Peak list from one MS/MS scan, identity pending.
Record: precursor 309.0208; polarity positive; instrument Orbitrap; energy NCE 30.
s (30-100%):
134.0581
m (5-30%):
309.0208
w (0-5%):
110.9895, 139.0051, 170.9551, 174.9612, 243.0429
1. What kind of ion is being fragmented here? [M+H]+
2. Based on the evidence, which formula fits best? C12H9ClN4O2S
3. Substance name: 4-CHLORO-N-{[1,2,4]TRIAZOLO[1,5-A]PYRIDIN-8-YL}BENZENE-1-SULFONAMIDE
4. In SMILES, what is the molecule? O=S(=O)(Nc1cccn2ncnc12)c1ccc(Cl)cc1
